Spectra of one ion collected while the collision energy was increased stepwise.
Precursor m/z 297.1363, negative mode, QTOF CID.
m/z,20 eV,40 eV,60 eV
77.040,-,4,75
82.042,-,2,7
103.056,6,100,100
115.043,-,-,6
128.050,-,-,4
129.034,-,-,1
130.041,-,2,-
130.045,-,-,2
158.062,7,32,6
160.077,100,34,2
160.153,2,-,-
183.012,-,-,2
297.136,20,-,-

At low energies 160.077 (C10H10NO-) dominates the spectrum; 103.056 (C8H7-) does so at high energies.
1. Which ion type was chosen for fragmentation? [M-H]-
2. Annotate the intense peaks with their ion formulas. 160.077 C10H10NO-, 158.062 C10H8NO-, 103.056 C8H7-, 77.040 C6H5-
3. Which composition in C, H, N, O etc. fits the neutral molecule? C16H18N4O2
4. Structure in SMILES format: CCn1nccc1NC(=O)C1CN(C)C(=O)c2ccccc21
